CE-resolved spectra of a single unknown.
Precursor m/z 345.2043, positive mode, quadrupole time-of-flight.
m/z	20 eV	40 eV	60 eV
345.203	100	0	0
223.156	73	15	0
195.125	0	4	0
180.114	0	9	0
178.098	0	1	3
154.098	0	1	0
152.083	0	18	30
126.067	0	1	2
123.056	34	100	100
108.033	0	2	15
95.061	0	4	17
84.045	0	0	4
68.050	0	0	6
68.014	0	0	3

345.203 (C17H25N6O2+) rules the low-energy spectrum, and 123.056 (C6H7N2O+) rules the high-energy one.
adduct: [M+H]+
fragments: 223.156 C11H19N4O+; 152.083 C7H10N3O+; 123.056 C6H7N2O+; 95.061 C5H7N2+
formula: C17H24N6O2
smiles: CCOc1cc(C)nc(N2CCN(C(=O)c3cn[nH]c3CC)CC2)n1
name: 4-ethoxy-2-[4-(5-ethyl-1H-pyrazole-4-carbonyl)piperazin-1-yl]-6-methylpyrimidine
